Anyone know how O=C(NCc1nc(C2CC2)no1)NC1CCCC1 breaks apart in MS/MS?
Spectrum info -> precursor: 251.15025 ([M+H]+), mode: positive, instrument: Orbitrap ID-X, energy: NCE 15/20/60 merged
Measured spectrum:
Big peaks (>30%): 140.08151 [C6H10N3O+]
Mid-size peaks (5-30%): 41.03848 [C3H5+], 69.06959 [C5H9+], 111.05500 [C5H7N2O+]
Small peaks (<5%): 56.04928 [C3H6N+], 83.06008 [C4H7N2+]
